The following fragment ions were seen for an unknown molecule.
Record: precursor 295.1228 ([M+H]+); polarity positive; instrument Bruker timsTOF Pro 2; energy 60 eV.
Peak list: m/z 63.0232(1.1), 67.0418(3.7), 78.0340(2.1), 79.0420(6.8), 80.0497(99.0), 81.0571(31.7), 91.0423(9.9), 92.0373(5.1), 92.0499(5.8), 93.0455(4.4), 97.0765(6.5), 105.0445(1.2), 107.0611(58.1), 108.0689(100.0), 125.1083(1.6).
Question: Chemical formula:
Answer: C13H18N4O2S
Question: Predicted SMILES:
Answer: CCn1nc(C)c(S(=O)(=O)Nc2cccnc2C)c1C
